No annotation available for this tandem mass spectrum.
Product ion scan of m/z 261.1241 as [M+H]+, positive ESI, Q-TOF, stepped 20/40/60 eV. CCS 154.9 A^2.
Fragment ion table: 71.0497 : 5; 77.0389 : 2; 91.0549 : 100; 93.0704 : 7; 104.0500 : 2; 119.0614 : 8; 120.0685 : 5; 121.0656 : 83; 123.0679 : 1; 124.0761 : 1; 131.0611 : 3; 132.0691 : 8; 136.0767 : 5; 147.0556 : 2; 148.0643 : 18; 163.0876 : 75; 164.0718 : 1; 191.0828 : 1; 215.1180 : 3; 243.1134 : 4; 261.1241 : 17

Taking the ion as [M+H]+, the neutral mass is 261.1241 - 1.0073 = 260.1168 Da.
Candidate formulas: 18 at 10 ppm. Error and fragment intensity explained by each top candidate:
C14H16N2O3 +2.8 ppm, 100%
C9H17ClN6O +6.1 ppm, 70%
C8H17N6O2P +6.8 ppm, 99%
C7H13FN8O2 +8.7 ppm, 100%
Result: C14H16N2O3 (+2.8 ppm, RDBE 8). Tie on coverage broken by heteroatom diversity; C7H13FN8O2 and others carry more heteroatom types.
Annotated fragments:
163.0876 C9H11N2O+, loss of C5H6O2
148.0643 C8H8N2O+, loss of C6H9O2
132.0691 C8H8N2+, loss of C6H9O3
121.0656 C8H9O+, loss of C6H8N2O2
119.0614 C7H7N2+, loss of C7H10O3
93.0704 C7H9+, loss of C7H8N2O3
91.0549 C7H7+, loss of C7H10N2O3; benzyl/tropylium
Fragment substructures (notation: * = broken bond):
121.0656 *Cc1ccccc1OC
93.0704 *Cc1ccccc1*
91.0549 *Cc1ccccc1*
Answer: 3-[(2-methoxyphenyl)methyl]-5-(oxolan-2-yl)-1,2,4-oxadiazole; C14H16N2O3; COc1ccccc1Cc1noc(C2CCCO2)n1
